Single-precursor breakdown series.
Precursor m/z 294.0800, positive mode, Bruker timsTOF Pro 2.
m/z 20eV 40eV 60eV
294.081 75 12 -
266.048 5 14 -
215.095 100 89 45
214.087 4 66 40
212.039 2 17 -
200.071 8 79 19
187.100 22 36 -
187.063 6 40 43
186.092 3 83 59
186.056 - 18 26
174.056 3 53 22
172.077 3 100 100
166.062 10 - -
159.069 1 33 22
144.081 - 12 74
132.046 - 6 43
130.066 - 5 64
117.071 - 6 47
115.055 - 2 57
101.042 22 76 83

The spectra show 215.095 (C13H13NO2+) as the strongest signal at low energy, with 172.077 (C11H10NO+) taking its place at high energy.
Which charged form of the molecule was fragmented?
[M+H-CH3OH]+
What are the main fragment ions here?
266.048 C12H12NO4S+, 215.095 C13H13NO2+, 214.087 C13H12NO2+, 212.039 C9H10NO3S+, 200.071 C12H10NO2+, 187.100 C12H13NO+, 187.063 C11H9NO2+, 186.092 C12H12NO+
Empirical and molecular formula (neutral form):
C15H19NO5S
Which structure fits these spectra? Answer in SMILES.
COC(C(=O)N1CCOc2ccc(S(C)(=O)=O)cc21)C1CC1
